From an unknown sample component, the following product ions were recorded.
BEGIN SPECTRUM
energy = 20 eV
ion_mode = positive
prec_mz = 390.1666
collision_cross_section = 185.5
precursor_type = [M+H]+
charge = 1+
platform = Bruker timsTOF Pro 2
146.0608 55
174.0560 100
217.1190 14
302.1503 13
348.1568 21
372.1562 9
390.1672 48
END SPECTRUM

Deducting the [M+H]+ adduct from the precursor gives 390.1666 - 1.0073 = 389.1593 Da.
Got 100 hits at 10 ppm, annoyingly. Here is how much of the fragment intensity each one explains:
C15H19F4N7O +1.5 ppm, 100%
C19H23N3O6 +1.6 ppm, 100%
C20H19N7O2 -1.8 ppm, 100%
Explained-intensity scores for C19H23N3O6 and C20H19N7O2 are indistinguishable; the molecular formula is C19H23N3O6 (+1.6 ppm, RDBE 10).
The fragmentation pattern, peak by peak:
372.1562 C19H22N3O5+, loss of water (H2O)
348.1568 C17H22N3O5+, loss of ketene (C2H2O)
302.1503 C16H20N3O3+, loss of C3H4O3
217.1190 C9H17N2O4+, loss of C10H7NO2
174.0560 C10H8NO2+, loss of C9H16N2O4
146.0608 C9H8NO+, loss of C10H16N2O5
Compound: CC(=O)N(CC(=O)O)CC1CN(C(=O)CN2Cc3ccccc3C2=O)CCO1; Formula: C19H23N3O6
Stereochemical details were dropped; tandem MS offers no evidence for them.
